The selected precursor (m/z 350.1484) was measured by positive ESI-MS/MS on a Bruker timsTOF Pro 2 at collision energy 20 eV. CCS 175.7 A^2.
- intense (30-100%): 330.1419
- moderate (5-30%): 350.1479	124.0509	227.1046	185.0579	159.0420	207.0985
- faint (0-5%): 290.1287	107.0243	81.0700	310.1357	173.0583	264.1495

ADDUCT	[M+H]+
FORMULA	C18H18F3N3O
SMILES	C(F)(F)(F)c1cccc(C2(CNC(=O)c3cnccn3)CCCC2)c1
NAME	N-({1-[3-(trifluoromethyl)phenyl]cyclopentyl}methyl)pyrazine-2-carboxamide
